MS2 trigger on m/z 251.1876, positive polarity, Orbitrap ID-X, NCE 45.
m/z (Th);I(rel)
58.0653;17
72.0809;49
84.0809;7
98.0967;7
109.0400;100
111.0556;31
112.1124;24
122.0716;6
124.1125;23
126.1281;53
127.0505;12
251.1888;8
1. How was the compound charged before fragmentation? [M+H]+
2. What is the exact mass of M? 250.1794
3. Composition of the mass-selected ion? C13H23N4O+
4. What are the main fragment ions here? 126.1281 C8H16N+, 112.1124 C7H14N+, 111.0556 C5H7N2O+, 109.0400 C5H5N2O+, 72.0809 C4H10N+
5. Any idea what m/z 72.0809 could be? C4H10N+
6. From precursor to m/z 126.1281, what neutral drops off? C5H7N3O
7. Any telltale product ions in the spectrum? 84.0809 = tetrahydropyridinium (piperidine type)
8. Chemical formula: C13H22N4O
9. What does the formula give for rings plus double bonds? 5
10. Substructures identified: amide; tertiary amine; piperidine; pyrazole
11. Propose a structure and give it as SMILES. CCN1CCCC(CNC(=O)c2ccn(C)n2)C1
